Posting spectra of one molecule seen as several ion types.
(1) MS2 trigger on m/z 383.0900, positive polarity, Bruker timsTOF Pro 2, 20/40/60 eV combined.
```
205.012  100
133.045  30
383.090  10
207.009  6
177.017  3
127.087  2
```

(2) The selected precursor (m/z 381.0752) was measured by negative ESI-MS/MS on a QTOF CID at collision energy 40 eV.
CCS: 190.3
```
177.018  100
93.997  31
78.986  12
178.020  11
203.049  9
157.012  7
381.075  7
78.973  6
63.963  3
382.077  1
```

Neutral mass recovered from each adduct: 382.0827 from 383.0900 as [M+H]+; 382.0825 from 381.0752 as [M-H]-.
formula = C17H19FN2O3S2
fragments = from the [M-H]- precursor, 203.049 C7H11N2O3S-, 177.018 C10H6FS-, 93.997 CH4NO2S-, 78.986 CH3O2S-, 78.973 HNO2S-
smiles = CS(=O)(=O)NC1CCCN(C(=O)c2ccc(-c3ccccc3F)s2)C1
